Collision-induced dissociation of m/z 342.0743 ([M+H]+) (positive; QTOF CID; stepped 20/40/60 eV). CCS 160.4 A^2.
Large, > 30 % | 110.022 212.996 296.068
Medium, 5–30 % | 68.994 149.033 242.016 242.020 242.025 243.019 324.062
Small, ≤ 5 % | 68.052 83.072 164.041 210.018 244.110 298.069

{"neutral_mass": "341.0657", "precursor_ion": "C11H15F3N3O4S+", "fragments": "324.062 C11H13F3N3O3S+; 296.068 C10H13F3N3O2S+; 212.996 C7H5N2O4S+; 149.033 C5H4F3N2+; 68.994 CF3+", "neutral_losses": "H2O (water) to 324.062, CH2O2 (formic acid (or H2O + CO)) to 296.068", "formula": "C11H14F3N3O4S", "smiles": "C1(C(=O)O)CCCN(S(=O)(=O)c2cnn(C)c2C(F)(F)F)C1"}
